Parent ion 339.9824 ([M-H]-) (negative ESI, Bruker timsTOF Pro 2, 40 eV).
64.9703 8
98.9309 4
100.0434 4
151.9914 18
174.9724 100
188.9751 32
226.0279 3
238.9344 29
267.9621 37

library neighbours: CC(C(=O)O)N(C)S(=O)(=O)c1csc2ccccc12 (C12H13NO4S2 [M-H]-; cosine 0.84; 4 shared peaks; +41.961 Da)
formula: C11H13Cl2NO5S
fragments: 267.9621 C8H8Cl2NO3S-, 238.9344 C7H5Cl2O3S-, 174.9724 C7H5Cl2O-, 64.9703 HO2S-
rdbe: 5
smiles: COc1ccc(S(=O)(=O)N(C)C(C)C(=O)O)c(Cl)c1Cl
